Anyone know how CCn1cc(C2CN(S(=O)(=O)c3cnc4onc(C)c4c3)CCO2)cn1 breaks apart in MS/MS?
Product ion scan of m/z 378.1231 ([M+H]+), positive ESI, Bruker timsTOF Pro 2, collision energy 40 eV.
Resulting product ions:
123.0922 30 C7H11N2+
125.0713 23 C6H9N2O+
133.0403 31 C7H5N2O+
150.1031 100 C8H12N3+
151.0511 31
178.0980 25 C9H12N3O+
181.1217 54
197.0024 19 C7H5N2O3S+
CCS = 190.4
